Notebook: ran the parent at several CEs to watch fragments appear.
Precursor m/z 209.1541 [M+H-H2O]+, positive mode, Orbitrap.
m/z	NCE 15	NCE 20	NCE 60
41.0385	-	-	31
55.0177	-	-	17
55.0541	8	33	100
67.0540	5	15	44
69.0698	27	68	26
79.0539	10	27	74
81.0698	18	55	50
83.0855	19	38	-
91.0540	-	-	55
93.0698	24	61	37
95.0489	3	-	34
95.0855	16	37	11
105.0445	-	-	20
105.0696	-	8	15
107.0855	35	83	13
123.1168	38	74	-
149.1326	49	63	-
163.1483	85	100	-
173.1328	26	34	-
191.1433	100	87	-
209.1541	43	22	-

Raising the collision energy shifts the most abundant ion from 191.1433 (C13H19O+) to 55.0541 (C4H7+).
{"fragments": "191.1433 C13H19O+, 173.1328 C13H17+, 163.1483 C12H19+, 149.1326 C11H17+, 123.1168 C9H15+, 107.0855 C8H11+, 105.0696 C8H9+, 95.0855 C7H11+", "formula": "C13H22O3", "class": "Fatty Acyls / Fatty alcohols", "smiles": "CC(O)C(C)CCCCCC1C=CC(=O)O1", "name": "(2S)-2-[(6S)-7-hydroxy-6-methyloctyl]-2H-furan-5-one"}
